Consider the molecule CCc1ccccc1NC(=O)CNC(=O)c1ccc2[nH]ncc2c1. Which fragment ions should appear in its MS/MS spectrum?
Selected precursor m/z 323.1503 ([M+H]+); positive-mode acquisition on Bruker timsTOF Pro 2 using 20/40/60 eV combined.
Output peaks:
90.0340;0.11 / 117.0451;0.21 / 118.0524;0.20 / 131.0608;0.27 / 145.0401;0.69 / 174.0665;1.00 / 202.0616;0.17 / 323.1513;0.99
